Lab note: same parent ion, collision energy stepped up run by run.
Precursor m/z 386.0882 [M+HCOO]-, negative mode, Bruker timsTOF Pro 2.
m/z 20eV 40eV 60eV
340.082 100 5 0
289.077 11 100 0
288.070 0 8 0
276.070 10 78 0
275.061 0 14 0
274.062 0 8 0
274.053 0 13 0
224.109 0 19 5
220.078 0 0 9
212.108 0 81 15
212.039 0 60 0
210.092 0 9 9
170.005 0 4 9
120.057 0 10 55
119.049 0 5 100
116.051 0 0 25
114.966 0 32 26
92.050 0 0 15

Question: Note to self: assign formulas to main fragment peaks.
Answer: 340.082 C16H16F2NO3S-, 276.070 C14H14NO3S-, 212.108 C14H14NO-, 212.039 C9H10NO3S-, 92.050 C6H6N-
Question: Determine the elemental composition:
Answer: C16H17F2NO3S
Question: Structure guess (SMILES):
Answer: COc1cc(C(C)Nc2ccccc2)ccc1S(=O)(=O)C(F)F
Question: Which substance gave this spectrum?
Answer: N-[1-(4-difluoromethanesulfonyl-3-methoxyphenyl)ethyl]aniline
